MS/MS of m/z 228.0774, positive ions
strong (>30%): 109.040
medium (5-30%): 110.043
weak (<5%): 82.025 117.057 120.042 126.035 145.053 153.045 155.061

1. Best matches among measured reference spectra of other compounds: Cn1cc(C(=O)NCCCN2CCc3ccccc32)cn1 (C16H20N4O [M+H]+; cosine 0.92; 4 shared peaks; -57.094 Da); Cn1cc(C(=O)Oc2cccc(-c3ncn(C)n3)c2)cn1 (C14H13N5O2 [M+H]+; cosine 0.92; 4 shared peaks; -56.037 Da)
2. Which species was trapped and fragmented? [M+H-CH3OH]+
3. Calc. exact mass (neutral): 259.0957
4. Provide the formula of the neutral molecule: C13H13N3O3
5. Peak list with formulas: 109.040 C5H5N2O+
6. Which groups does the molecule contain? ester; amide; methoxy; benzene ring; pyrazole
7. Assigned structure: COC(=O)c1cccc(NC(=O)c2cnn(C)c2)c1
8. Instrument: Bruker timsTOF Pro 2
9. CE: 40 eV
10. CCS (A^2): 150.2
